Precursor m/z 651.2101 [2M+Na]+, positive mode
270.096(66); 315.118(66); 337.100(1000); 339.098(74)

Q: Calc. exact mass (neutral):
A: 314.1100
Q: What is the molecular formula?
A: C14H19FN2O3S
Q: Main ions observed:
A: 270.096 C13H17FNO2S+
Q: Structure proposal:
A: Cc1cc(F)cc(S(=O)(=O)N(C)C2(C(N)=O)CCCC2)c1
Q: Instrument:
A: Bruker timsTOF Pro 2
Q: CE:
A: 20 eV
Q: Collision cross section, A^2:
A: 250.3
